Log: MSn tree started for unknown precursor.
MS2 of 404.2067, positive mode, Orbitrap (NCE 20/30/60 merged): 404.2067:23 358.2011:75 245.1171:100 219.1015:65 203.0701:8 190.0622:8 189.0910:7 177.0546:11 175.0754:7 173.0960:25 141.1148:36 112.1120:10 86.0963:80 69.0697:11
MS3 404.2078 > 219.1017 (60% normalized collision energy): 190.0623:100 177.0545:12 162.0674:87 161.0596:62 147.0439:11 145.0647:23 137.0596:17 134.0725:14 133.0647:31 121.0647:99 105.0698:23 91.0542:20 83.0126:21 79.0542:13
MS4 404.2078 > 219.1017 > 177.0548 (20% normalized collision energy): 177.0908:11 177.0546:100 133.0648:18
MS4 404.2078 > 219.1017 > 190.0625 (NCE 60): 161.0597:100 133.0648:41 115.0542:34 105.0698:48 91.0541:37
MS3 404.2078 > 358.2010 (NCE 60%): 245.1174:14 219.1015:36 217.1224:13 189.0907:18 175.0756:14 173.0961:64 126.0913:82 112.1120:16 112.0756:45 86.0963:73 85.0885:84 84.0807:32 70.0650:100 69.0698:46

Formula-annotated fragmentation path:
C22H30NO6+ -(C9H15NO3)-> C13H15O3+ -(C3H6)-> C10H9O3+
C22H30NO6+ -(C9H15NO3)-> C13H15O3+ -(C2H5)-> C11H10O3+
C22H30NO6+ -(CH2O2)-> C21H28NO4+
Question: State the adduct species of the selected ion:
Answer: [M+H]+
Question: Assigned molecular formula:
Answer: C22H29NO6
Question: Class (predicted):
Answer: Organic acids and derivatives / Carboxylic acids and derivatives
Question: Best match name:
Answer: EiM07-16925
Question: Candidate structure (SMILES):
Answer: CCCc1cc(=O)oc2c(C)c(OC(C)C(=O)NC(C(=O)O)C(C)CC)ccc12
